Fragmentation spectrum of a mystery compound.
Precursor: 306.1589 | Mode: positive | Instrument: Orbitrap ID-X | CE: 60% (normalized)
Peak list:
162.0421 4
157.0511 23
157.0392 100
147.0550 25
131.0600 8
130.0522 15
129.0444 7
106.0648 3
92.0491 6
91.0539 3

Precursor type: [M+H]+
What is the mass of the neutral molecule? 305.1528
Precursor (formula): C19H20N3O+
Major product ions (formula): 157.0392 C9H5N2O+; 131.0600 C8H7N2+; 130.0522 C8H6N2+; 129.0444 C8H5N2+; 92.0491 C6H6N+
m/z 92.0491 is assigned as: C6H6N+
Mass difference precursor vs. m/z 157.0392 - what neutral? C10H15N
Telltale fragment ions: 91.0539 = benzyl/tropylium
Write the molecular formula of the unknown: C19H19N3O
Rings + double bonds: 12
What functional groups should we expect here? amide, benzene ring
Which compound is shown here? N-(4-butylphenyl)quinoxaline-6-carboxamide
Propose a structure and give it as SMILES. CCCCc1ccc(NC(=O)c2ccc3nccnc3c2)cc1
